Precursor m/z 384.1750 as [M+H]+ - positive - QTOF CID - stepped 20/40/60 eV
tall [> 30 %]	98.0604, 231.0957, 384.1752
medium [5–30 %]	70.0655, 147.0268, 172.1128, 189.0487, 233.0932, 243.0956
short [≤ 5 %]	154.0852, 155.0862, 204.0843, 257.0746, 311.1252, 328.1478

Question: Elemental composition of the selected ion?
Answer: C21H26N3O2S+
Question: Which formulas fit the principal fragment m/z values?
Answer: 243.0956 C14H15N2S+, 231.0957 C13H15N2S+, 189.0487 C10H9N2S+, 98.0604 C5H8NO+, 70.0655 C4H8N+
Question: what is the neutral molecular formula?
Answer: C21H25N3O2S
Question: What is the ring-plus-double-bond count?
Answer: 11
Question: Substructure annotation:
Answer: amide, benzene ring, pyrrolidine, thiazole
Question: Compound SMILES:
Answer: CCC(=O)N1CCC(C(=O)Nc2nc(-c3ccc4c(c3)CCCC4)cs2)C1
Question: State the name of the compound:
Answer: 1-propanoyl-N-[4-(5,6,7,8-tetrahydronaphthalen-2-yl)-1,3-thiazol-2-yl]pyrrolidine-3-carboxamide
